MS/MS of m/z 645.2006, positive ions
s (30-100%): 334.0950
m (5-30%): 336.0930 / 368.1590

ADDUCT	[2M+Na]+
FORMULA	C12H17N5O3S
INSTRUMENT	Bruker timsTOF Pro 2
COLLISION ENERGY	40 eV
CCS	254.6
